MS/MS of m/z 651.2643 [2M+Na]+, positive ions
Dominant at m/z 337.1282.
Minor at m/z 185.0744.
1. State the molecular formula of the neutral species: C16H18N4O3
2. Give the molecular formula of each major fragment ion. 337.1282 C16H18N4NaO3+
3. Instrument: Bruker timsTOF Pro 2
4. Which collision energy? 60 eV
5. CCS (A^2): 235.0
